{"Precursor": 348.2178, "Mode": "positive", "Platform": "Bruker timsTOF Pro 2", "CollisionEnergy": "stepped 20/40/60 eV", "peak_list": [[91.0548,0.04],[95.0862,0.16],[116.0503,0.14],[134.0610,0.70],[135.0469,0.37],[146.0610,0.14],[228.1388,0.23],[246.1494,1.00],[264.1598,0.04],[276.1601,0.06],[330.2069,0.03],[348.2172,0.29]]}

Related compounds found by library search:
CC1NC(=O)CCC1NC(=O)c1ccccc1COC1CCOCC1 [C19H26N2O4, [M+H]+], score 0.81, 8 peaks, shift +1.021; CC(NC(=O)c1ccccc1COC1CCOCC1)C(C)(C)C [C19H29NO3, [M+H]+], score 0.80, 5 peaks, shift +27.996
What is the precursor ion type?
[M+H]+
Which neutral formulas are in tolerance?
C20H29NO4 (+2.5 ppm), C18H26FN5O (-4.7 ppm), C13H26FN7O3 (+6.9 ppm), C16H31FN3O2P (-9.4 ppm); 22 CHNOPSFCl formulas within 10 ppm
Formula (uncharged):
C20H29NO4
Label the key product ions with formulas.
246.1494 C15H20NO2+, 228.1388 C15H18NO+, 134.0610 C8H8NO+, 116.0503 C8H6N+, 95.0862 C7H11+
What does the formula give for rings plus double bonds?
7
Propose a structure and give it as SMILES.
O=C(NCC1CCCC(O)C1)c1ccccc1COC1CCOCC1
Compound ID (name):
N-[(3-hydroxycyclohexyl)methyl]-2-[(oxan-4-yloxy)methyl]benzamide
